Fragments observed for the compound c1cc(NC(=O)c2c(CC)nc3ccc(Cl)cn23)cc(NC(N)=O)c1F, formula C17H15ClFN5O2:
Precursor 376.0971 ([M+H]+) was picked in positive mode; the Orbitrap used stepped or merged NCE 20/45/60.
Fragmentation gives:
m/z (Th)	376.0970	359.0704	207.0322	181.0528	179.0371	166.0292	153.0213	130.0053
I	90.9	30.3	100.0	98.7	80.0	55.7	7.1	43.7
assignment	C17H16ClFN5O2+	C17H13ClFN4O2+	C10H8ClN2O+	C9H10ClN2+	C9H8ClN2+	-	C7H6ClN2+	-
